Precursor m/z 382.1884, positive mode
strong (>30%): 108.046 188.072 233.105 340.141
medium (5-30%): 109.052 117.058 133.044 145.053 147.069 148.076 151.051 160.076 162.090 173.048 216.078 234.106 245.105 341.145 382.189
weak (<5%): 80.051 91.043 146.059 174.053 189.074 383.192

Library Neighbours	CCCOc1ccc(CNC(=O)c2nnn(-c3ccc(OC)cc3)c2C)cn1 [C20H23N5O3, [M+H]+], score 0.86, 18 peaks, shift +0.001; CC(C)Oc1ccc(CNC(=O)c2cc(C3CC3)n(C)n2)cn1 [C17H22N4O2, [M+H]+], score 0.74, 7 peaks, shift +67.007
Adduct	[M+H]+
Candidate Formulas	C20H23N5O3 (+2.7 ppm), C11H28N9O2PS (-3.4 ppm), C19H27NO7 (+6.2 ppm); 58 CHNOPSFCl formulas within 10 ppm
Formula	C20H23N5O3
Fragments	340.141 C17H18N5O3+, 233.105 C11H13N4O2+, 216.078 C11H10N3O2+, 151.051 C7H7N2O2+, 108.046 C6H6NO+
Groups	amide; methoxy; benzene ring; pyridine
Smiles	COc1ccc(-n2nnc(C(=O)NCc3ccc(OC(C)C)nc3)c2C)cc1
Instrument	Bruker timsTOF Pro 2
Collision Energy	stepped 20/40/60 eV
Ccs	207.5
